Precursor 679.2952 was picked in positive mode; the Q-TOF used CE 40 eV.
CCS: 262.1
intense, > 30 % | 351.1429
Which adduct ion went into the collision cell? [2M+Na]+
Candidate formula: C17H20N4O3
